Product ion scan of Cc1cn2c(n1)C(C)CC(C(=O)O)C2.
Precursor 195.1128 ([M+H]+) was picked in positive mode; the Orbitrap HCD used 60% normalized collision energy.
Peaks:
# above 30% of base peak
95.0600	135.0914
# 5-30%
96.0678	109.0757	133.0758	134.0836	149.1071	195.1128
